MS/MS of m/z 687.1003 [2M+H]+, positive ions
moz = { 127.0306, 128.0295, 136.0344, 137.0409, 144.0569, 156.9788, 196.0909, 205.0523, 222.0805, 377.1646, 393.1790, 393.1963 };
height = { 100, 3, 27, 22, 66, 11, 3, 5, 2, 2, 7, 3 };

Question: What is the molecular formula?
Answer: C13H14FN3O3S2
Question: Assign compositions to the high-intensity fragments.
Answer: 144.0569 C5H7FN3O+, 127.0306 C5H4FN2O+
Question: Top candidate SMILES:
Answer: Cc1[nH]nc(C(=O)NC2CC(C)S(=O)(=O)c3sccc32)c1F
Question: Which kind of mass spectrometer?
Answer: Bruker timsTOF Pro 2
Question: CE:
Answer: 60 eV
Question: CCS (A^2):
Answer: 243.5
